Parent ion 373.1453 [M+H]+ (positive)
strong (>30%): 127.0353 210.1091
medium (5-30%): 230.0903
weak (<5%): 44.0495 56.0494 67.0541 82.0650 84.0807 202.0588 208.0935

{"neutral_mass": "372.1373", "candidate_formulas": "C12H23F3N6S2 (+0.7 ppm), C15H27Cl2FN2O3 (-0.7 ppm), C17H17F5N4 (+1.8 ppm), C14H19ClF2N8 (-2.4 ppm), C16H22ClF5N2 (-3.1 ppm); 49 CHNOPSFCl formulas within 5 ppm", "formula": "C17H17F5N4", "precursor_ion": "C17H18F5N4+", "fragments": "230.0903 C10H11F3N3+, 210.1091 C12H14F2N+, 127.0353 C7H5F2+", "class": "Piperidines / Benzylpiperidines", "smiles": "Fc1ccc(CN2CCC(Nc3ccc(C(F)(F)F)nn3)CC2)cc1F", "instrument": "Orbitrap ID-X", "collision_energy": "NCE 45%"}
